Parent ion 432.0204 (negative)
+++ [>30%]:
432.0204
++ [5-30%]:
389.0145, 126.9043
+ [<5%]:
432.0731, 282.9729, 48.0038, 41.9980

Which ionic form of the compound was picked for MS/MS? [M-H]-
Best-fit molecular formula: C18H16IN3O2
State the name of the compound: 6-iodo-4-(3-methoxyphenylamino)-8-methylquinoline-3-carboxamide
Putative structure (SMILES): COc1cccc(Nc2c(C(N)=O)cnc3c(C)cc(I)cc23)c1
MS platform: Orbitrap ID-X
Collision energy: NCE 20
